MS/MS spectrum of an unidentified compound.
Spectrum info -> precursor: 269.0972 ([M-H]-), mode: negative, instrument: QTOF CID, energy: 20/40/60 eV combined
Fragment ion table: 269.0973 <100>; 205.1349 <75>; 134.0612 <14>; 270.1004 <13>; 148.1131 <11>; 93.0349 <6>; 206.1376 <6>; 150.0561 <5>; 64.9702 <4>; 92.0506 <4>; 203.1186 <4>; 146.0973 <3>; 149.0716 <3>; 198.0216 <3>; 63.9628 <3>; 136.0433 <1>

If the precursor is [M-H]-, then M = 269.0972 + 1.0073 = 270.1045 Da.
Q: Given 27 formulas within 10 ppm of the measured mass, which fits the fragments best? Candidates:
C12H16ClFN4 -1.0 ppm, 27%
C9H19FN2O4S -1.8 ppm, 63%
C12H18N2O3S +2.5 ppm, 87%
C10H23O4PS -3.7 ppm, 53%
C11H23ClO3S -4.3 ppm, 53%
Formula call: C12H18N2O3S | +2.5 ppm | RDBE 5
Working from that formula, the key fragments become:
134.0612 C8H8NO-, loss of C4H9NO2S
92.0506 C6H6N-, loss of C6H11NO3S
64.9702 HO2S-, loss of C12H16N2O
Substructure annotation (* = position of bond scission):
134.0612 *c1ccc(C(=O)NC)cc1
Confirmed: CNC(=O)c1ccc(S(=O)(=O)NCC(C)C)cc1 (C12H18N2O3S).
